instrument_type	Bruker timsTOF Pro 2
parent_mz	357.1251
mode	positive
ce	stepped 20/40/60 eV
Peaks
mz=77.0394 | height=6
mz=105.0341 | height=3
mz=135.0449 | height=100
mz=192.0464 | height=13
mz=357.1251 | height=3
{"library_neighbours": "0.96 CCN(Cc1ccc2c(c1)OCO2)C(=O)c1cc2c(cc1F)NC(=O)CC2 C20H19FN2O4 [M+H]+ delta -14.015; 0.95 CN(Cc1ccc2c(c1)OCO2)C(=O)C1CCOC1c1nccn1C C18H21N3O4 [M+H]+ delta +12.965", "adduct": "[M+H]+", "formula": "C19H17FN2O4", "rdbe": "12", "smiles": "CN(Cc1ccc2c(c1)OCO2)C(=O)c1cc2c(cc1F)NC(=O)CC2"}
